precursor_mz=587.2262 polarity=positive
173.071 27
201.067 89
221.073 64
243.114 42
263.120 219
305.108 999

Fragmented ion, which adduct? [2M+Na]+
Which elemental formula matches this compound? C14H16F2N2O2
Composition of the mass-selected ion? C28H32F4N4NaO4+
Output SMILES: Cc1nc2c(C(=O)N(CC(F)F)C(C)C)cccc2o1
Instrument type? Bruker timsTOF Pro 2
Collision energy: 20/40/60 eV combined
CCS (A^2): 227.8
